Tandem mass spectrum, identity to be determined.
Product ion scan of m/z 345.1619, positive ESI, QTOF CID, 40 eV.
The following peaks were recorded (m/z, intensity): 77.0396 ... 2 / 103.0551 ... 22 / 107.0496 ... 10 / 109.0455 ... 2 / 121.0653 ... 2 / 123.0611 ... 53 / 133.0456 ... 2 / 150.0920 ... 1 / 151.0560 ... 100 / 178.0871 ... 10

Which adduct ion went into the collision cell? [M+H]+. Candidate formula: C19H21FN2O3. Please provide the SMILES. C1COc2ccc(F)cc2C1NCc1ccccc1OCC(=O)NC. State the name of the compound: 2-(2-{[(6-fluoro-3,4-dihydro-2H-1-benzopyran-4-yl)amino]methyl}phenoxy)-N-methylacetamide.
